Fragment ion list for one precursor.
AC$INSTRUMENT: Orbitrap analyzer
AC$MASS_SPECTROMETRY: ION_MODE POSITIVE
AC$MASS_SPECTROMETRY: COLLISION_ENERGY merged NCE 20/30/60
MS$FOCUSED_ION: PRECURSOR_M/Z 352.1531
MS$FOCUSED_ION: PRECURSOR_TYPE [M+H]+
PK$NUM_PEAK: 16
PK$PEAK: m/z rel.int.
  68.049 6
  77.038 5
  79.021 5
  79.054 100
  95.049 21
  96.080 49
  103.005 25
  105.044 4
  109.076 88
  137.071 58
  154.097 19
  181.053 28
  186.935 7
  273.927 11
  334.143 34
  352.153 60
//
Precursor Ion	C16H23ClN5O2+
Neutral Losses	H2O (water) to 334.143
Formula	C16H22ClN5O2
Rdbe	8
Groups	amide, alcohol, pyrazole, aryl chloride
Smiles	Cc1cc(CC(=O)NC2CC(Cn3cc(Cl)cn3)CC2O)n(C)n1
